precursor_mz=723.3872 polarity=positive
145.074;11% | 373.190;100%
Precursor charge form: [2M+Na]+. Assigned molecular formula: C22H26N2O2. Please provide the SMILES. CC(C)c1ccc2c(c1)C1(CCO2)CC1C(=O)N(C)Cc1ccccn1. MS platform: Bruker timsTOF Pro 2. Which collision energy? 40 eV. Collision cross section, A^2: 282.8.
